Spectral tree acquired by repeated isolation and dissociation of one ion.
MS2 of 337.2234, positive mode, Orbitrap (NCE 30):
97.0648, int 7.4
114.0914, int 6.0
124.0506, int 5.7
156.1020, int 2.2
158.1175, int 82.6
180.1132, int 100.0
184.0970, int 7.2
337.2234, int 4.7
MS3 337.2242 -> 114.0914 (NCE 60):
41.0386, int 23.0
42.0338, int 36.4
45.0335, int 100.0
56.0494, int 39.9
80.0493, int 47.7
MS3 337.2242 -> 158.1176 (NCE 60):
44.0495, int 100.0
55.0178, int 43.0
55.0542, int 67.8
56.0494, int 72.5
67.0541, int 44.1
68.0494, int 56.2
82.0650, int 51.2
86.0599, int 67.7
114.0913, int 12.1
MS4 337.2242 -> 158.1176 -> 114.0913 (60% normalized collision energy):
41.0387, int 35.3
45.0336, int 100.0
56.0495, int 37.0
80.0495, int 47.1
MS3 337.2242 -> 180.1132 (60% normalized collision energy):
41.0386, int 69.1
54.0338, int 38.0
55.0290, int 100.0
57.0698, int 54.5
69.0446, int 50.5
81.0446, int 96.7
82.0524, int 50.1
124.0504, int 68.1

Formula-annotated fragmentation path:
C17H29N4O3+ -(C11H17N3O2)-> C6H12NO+
C17H29N4O3+ -(C9H13N3O)-> C8H16NO2+ -(C2H4O)-> C6H12NO+
C17H29N4O3+ -(C8H15NO2)-> C9H14N3O+
{"adduct": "[M+H]+", "formula": "C17H28N4O3", "smiles": "CCCCn1ncc(NC(=O)N2CCOCC2C2CCCO2)c1C"}
